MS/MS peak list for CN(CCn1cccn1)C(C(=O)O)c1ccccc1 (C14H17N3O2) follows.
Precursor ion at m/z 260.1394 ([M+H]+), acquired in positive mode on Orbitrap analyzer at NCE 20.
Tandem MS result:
strong (>30%): 192.1019
medium (5-30%): 260.1392 214.1339 126.1025 146.0963 58.0651 135.0440 86.0599
